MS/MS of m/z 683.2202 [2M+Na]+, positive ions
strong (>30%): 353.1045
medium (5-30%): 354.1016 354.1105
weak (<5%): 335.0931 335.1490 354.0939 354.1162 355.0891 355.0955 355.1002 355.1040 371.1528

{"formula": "C16H18N4O2S", "rdbe": "10", "instrument": "Bruker timsTOF Pro 2", "collision_energy": "60 eV", "ccs": "251.9"}
